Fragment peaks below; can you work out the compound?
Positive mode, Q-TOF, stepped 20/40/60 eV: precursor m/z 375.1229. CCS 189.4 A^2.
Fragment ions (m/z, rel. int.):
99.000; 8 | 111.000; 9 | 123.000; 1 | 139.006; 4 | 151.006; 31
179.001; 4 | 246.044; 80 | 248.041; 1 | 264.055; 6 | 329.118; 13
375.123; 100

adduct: [M+H]+
neutral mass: 374.1146
precursor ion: C18H20ClN4O3+
fragments: 329.118 C17H18ClN4O+, 246.044 C12H9ClN3O+, 111.000 C6H4Cl+
neutral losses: CH2O2 (formic acid (or H2O + CO)) to 329.118
formula: C18H19ClN4O3
rdbe: 11
groups: carboxylic acid; amide; benzene ring; pyrrolidine; aryl chloride
smiles: CC1(C(=O)O)CCN(C(=O)c2nc(C3CC3)n(-c3ccccc3Cl)n2)C1
name: 1-[1-(2-chlorophenyl)-5-cyclopropyl-1H-1,2,4-triazole-3-carbonyl]-3-methylpyrrolidine-3-carboxylic acid
